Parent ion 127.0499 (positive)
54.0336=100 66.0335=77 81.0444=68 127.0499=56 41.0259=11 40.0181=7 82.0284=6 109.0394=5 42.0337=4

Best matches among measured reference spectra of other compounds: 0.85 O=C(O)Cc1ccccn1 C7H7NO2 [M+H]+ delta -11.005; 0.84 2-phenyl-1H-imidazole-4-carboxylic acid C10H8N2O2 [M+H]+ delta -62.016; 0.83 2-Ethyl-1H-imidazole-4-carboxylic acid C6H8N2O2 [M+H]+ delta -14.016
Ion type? [M+H]+
Neutral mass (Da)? 126.0429
Which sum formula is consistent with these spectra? C5H6N2O2
Natural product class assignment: Alkaloids > Histidine alkaloids
Putative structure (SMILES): Cc1ncc(C(=O)O)[nH]1
State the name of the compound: 2-Methyl-1H-imidazole-4-carboxylic acid
MS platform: Orbitrap ID-X
Energy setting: NCE 60%
